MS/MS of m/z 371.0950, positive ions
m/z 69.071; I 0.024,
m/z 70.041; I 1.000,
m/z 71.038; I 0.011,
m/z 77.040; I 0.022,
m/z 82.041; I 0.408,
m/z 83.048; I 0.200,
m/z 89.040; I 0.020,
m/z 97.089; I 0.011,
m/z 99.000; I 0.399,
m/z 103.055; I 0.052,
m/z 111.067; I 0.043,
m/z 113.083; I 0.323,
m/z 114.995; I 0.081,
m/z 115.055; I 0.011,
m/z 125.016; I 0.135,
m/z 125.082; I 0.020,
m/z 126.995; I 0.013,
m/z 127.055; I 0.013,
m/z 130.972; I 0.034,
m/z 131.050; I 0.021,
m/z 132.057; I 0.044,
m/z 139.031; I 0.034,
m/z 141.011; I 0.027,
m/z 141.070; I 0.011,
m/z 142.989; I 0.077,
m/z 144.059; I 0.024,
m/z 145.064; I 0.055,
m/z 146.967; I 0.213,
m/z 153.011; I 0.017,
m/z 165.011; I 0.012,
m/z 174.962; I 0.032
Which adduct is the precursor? [M+H]+
Candidate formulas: C10H14ClF3N8O2 (-0.8 ppm), C15H19ClN4O3S (+2.9 ppm), C18H17F3O3S (+7.2 ppm), C10H21F3N2O5S2 (+9.0 ppm); 152 CHNOPSFCl formulas within 10 ppm
Empirical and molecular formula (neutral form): C15H19ClN4O3S
Q: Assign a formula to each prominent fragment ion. 146.967 C5H4ClOS+, 113.083 C4H9N4+, 99.000 C5H4Cl+, 82.041 C3H4N3+, 70.041 C2H4N3+
Canonical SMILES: CN(Cc1nnc[nH]1)S(=O)(=O)c1cc(Cl)ccc1OCCC1CC1
Instrument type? Bruker timsTOF Pro 2
Which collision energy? 60 eV
